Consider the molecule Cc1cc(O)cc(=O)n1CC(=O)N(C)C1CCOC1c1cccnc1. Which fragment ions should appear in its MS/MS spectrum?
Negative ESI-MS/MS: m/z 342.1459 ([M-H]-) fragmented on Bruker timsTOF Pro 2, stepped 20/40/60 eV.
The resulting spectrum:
**high (over 30%)** 164.0353 [C8H6NO3-]; 342.1462 [C18H20N3O4-]
**mid (5 to 30%)** 136.0396 [C7H6NO2-]
**low (up to 5%)** 92.0508 [C6H6N-]; 94.0291 [C5H4NO-]; 96.0453 [C5H6NO-]; 120.0452 [C7H6NO-]
CCS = 177.9
